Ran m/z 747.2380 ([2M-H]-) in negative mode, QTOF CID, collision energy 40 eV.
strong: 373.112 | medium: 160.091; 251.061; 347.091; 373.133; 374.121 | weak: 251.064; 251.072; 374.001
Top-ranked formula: C18H19FN4O2S. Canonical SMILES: Cc1nn(C)c2ncc(S(=O)(=O)NC3CC(c4cccc(F)c4)C3)cc12.
